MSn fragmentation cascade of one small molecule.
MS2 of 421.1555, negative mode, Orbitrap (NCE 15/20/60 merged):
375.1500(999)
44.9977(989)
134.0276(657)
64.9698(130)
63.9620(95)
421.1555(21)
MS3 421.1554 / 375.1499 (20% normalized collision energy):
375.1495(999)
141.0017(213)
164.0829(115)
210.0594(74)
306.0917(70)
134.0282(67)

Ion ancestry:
C19H25N4O5S-, minus CH2O2 gives C18H23N4O3S-
Question: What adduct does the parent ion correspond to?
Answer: [M+HCOO]-
Question: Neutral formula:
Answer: C18H24N4O3S
Question: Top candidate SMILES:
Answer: Cn1cc(CCCNC(=O)c2cccc(S(=O)(=O)N3CCCC3)c2)cn1
